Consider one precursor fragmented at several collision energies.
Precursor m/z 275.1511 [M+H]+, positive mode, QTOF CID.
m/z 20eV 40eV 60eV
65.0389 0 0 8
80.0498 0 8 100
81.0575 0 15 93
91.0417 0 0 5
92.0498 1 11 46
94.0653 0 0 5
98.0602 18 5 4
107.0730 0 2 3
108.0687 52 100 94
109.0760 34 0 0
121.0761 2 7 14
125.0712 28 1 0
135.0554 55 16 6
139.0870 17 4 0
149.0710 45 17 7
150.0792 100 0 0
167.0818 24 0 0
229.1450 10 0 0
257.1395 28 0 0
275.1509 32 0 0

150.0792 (C8H10N2O+) rules the low-energy spectrum, and 80.0498 (C5H6N+) rules the high-energy one.
{"fragments": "257.1395 C14H17N4O+, 167.0818 C8H11N2O2+, 150.0792 C8H10N2O+, 149.0710 C8H9N2O+, 139.0870 C7H11N2O+, 135.0554 C7H7N2O+, 125.0712 C6H9N2O+, 121.0761 C7H9N2+", "formula": "C14H18N4O2", "smiles": "Cc1cccc(NC(=O)COc2c(C)nn(C)c2C)n1"}
